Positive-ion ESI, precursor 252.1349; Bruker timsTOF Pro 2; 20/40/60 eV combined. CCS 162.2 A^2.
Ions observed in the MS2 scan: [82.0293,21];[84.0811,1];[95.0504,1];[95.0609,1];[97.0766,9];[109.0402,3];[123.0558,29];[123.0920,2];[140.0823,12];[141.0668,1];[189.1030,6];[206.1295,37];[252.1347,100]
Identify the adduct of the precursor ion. [M+H]+. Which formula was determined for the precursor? C12H18N3O3+. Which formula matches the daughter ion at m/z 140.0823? C6H10N3O+. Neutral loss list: CH2O2 (formic acid (or H2O + CO)) to 206.1295. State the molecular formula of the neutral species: C12H17N3O3. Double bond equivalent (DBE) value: 6. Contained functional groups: carboxylic acid; amide; pyrazole. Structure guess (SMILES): Cc1c(C(=O)NC2(C(=O)O)CCCC2)cnn1C.
